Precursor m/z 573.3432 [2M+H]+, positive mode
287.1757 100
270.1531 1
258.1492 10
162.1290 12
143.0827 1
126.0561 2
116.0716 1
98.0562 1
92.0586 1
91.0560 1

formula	C17H22N2O2
fragments	287.1757 C17H23N2O2+; 258.1492 C16H20NO2+; 162.1290 C11H16N+
smiles	O=C1CCC(C(=O)N2CCCC2Cc2ccccc2)CN1
instrument	Bruker timsTOF Pro 2
collision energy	stepped 20/40/60 eV
ccs	231.0
